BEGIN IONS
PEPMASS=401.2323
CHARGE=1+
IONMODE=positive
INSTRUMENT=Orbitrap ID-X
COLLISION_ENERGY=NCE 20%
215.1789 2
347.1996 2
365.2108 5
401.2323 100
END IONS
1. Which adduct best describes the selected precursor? [M+H]+
2. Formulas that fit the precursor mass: C24H32O5 (+0.1 ppm), C25H36S2 (-2.0 ppm), C19H33ClF4N2 (-4.5 ppm); 34 CHNOPSFCl formulas within 5 ppm
3. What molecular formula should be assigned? C24H32O5
4. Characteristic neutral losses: H4O2 (two waters) to 365.2108
5. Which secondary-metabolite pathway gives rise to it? Terpenoids > Steroids
6. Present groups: alcohol; epoxide; steroid-type tetracycle
7. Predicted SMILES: CC12CCC(O)CC1CCC1C2CCC2(C)C(c3ccc(=O)oc3)C(O)C3OC132
8. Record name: Desacetylcinobufagin
9. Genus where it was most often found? Bufo
